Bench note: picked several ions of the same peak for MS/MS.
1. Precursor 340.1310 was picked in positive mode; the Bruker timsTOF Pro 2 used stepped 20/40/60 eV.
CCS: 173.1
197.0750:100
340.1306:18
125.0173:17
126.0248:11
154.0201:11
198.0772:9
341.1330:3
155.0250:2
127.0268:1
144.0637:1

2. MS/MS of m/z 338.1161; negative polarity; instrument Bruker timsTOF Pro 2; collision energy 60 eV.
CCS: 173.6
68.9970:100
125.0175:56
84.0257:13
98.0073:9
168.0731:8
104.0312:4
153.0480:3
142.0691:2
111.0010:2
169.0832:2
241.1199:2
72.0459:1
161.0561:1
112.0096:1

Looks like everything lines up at 339.1237 from 340.1310 as [M+H]+, 339.1234 from 338.1161 as [M-H]- neutral.
- Which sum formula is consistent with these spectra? C13H20F3N3O2S
- Fragment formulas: from the [M+H]+ precursor, 126.0248 C5H6N2S+, 125.0173 C5H5N2S+
- Compound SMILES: Cc1nc(CC(C)C)c(NC(=O)N(C)CC(O)C(F)(F)F)s1
